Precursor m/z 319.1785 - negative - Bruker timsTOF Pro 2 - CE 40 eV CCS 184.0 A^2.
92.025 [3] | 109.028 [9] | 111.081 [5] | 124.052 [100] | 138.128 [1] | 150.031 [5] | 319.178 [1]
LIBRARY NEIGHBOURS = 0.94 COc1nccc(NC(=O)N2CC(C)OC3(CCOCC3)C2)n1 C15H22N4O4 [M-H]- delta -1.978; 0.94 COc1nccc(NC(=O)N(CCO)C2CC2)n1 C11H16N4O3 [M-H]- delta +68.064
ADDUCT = [M-H]-
NEUTRAL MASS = 320.1848
CANDIDATE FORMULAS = C9H24N10OS (+0.8 ppm), C16H24N4O3 (+2.9 ppm), C9H21FN10O2 (+7.7 ppm), C21H24N2O (-9.6 ppm); 19 CHNOPSFCl formulas within 10 ppm
FORMULA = C16H24N4O3
NAME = 2-cyclohexyl-N-(2-methoxypyrimidin-4-yl)morpholine-4-carboxamide
SMILES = COc1nccc(NC(=O)N2CCOC(C3CCCCC3)C2)n1
